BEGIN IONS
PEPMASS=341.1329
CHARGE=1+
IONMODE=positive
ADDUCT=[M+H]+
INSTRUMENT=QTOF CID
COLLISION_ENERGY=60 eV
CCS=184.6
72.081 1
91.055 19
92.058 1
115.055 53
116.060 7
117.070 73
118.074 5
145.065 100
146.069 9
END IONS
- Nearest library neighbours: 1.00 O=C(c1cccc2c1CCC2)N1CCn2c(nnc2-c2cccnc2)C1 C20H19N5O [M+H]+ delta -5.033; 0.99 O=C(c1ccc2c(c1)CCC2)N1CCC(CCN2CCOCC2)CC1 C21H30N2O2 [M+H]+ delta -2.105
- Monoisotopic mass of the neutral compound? 340.1245
- What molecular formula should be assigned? C19H20N2O2S
- Annotated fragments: 145.065 C10H9O+; 117.070 C9H9+; 115.055 C9H7+
- Diagnostic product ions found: 91.055 = benzyl/tropylium
- What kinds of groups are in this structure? amide; benzene ring; thiophene
- Structural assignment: CN(C(=O)c1ccsc1NC(=O)c1ccc2c(c1)CCC2)C1CC1
